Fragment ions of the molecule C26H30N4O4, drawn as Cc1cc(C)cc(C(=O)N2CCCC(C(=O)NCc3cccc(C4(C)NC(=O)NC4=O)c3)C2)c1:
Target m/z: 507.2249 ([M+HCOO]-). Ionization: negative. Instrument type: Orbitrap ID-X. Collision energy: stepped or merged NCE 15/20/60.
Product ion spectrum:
| m/z | rel. int. | ion |
|---|---|---|
| 41.998 | 21 | CNO- |
| 98.061 | 4 | C5H8NO- |
| 148.077 | 12 | C9H10NO- |
| 158.061 | 44 | C10H8NO- |
| 160.064 | 2 | C9H8N2O- |
| 174.093 | 5 | C11H12NO- |
| 175.088 | 20 | C10H11N2O- |
| 188.108 | 11 | C12H14NO- |
| 216.140 | 28 | C14H18NO- |
| 229.135 | 4 | C14H17N2O- |
| 257.130 | 3 | C15H17N2O2- |
| 259.145 | 16 | C15H19N2O2- |
| 349.192 | 6 | C22H25N2O2- |
| 461.219 | 100 | C26H29N4O4- |
